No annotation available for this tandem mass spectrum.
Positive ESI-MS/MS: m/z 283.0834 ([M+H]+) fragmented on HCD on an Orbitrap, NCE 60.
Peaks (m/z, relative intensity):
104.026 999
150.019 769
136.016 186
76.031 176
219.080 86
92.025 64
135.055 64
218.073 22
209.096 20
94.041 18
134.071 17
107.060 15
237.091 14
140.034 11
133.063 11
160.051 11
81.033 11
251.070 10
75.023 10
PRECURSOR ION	C14H11N4O3+
FORMULA	C14H10N4O3
CLASS	Organoheterocyclic compounds / Benzimidazoles
SMILES	O=C(Nc1nc2ccccc2[nH]1)c1cccc([N+](=O)[O-])c1
